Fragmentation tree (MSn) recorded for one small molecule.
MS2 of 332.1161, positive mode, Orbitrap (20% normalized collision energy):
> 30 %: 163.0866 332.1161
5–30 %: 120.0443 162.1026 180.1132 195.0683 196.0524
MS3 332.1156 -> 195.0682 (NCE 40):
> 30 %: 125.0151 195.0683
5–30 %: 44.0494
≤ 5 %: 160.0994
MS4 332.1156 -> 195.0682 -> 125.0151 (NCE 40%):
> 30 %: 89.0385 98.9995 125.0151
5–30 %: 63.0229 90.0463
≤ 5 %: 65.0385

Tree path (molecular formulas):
C17H19ClN3O2+ -(C7H7NO2)-> C10H12ClN2+ -(C3H6N2)-> C7H6Cl+
Q: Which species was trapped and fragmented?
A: [M+H]+
Q: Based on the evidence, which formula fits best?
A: C17H18ClN3O2
Q: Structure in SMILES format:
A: Cc1ccc(C(=O)NCCNC(=O)Cc2ccc(Cl)cc2)cn1
